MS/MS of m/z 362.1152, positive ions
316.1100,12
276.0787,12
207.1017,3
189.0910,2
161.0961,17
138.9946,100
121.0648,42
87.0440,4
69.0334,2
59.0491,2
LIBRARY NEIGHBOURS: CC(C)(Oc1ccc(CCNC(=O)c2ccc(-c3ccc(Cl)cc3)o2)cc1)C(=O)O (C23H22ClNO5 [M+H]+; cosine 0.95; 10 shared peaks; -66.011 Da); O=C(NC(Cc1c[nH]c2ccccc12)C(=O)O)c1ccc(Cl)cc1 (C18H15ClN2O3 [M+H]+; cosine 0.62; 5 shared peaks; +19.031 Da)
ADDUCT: [M+H]+
NEUTRAL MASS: 361.1081
CANDIDATE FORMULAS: C8H18F3N9S2 (+0.2 ppm), C19H20ClNO4 (-0.4 ppm), C14H29Cl2NOS2 (+3.2 ppm); 47 CHNOPSFCl formulas within 5 ppm
FORMULA: C19H20ClNO4
RDBE: 10
GROUPS: carboxylic acid; amide; benzene ring; aryl chloride
SMILES: CC(C)(Oc1ccc(CCNC(=O)c2ccc(Cl)cc2)cc1)C(=O)O
NAME: bezafibrate
INSTRUMENT: Orbitrap ID-X
COLLISION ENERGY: 30% (normalized)
